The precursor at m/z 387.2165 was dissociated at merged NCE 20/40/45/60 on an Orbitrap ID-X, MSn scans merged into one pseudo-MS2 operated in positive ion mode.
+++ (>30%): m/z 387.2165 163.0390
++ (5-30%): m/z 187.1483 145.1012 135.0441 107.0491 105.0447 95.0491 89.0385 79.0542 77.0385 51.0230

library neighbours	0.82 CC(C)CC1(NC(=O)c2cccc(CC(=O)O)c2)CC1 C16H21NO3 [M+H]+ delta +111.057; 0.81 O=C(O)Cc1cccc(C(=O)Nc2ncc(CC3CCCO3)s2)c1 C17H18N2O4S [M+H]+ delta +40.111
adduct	[M+H-H2O]+
candidate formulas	C23H32O6 (-0.2 ppm), C21H32ClF3N2 (-2.0 ppm), C13H33FN6O5S (-4.8 ppm); 38 CHNOPSFCl formulas within 5 ppm
formula	C23H32O6
fragments	187.1483 C14H19+; 163.0390 C9H7O3+; 145.1012 C11H13+; 135.0441 C8H7O2+; 107.0491 C7H7O+; 95.0491 C6H7O+; 79.0542 C6H7+; 77.0385 C6H5+
diagnostic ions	77.0385 = phenyl
class	Organoheterocyclic compounds > Benzofurans
smiles	CC1CCC2C(C)(C)C(O)C(O)CC2(C)C12Cc1c(O)cc(CO)c(C=O)c1O2
name	Mer NF5003B
